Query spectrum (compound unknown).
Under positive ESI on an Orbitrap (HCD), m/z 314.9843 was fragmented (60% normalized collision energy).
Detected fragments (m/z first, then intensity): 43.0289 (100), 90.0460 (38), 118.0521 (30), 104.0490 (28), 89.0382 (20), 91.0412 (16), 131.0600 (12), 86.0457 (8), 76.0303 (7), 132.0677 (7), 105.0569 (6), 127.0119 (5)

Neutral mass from [M+H]+: 314.9843 - 1.0073 = 313.9770 Da.
Elemental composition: C8H7IN6, -2.1 ppm, RDBE 8.
Which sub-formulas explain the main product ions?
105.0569 C7H7N+, loss of CHIN5
104.0490 C7H6N+, loss of CH2IN5
89.0382 C7H5+, loss of CH3IN6
86.0457 CH4N5+, loss of C7H4IN
76.0303 C6H4+, loss of C2H4IN6
Pieces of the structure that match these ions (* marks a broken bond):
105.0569 *N=Cc1cccc(*)c1
104.0490 *N=Cc1cccc(*)c1
86.0457 *n1nnnc1N
76.0303 *c1cccc(*)c1
All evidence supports C8H7IN6 with the connectivity Nc1nnnn1N=Cc1cccc(I)c1.
